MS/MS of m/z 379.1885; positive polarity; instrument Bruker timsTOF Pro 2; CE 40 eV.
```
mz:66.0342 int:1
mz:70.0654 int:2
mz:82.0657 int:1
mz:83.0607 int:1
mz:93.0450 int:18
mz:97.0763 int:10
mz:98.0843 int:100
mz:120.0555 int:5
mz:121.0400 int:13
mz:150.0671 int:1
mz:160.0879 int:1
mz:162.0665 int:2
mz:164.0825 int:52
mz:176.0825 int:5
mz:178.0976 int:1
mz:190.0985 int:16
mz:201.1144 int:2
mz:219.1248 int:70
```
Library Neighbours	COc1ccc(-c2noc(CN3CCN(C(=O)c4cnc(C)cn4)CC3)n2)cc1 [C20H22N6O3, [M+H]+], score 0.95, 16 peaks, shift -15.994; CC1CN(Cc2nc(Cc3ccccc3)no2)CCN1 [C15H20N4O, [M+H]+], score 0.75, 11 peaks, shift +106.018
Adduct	[M+H]+
Formula	C20H22N6O2
Precursor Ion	C20H23N6O2+
Fragments	219.1248 C11H15N4O+, 164.0825 C8H10N3O+, 98.0843 C5H10N2+
Smiles	Cc1ccc(-c2noc(CN3CCN(C(=O)c4cnc(C)cn4)CC3)n2)cc1
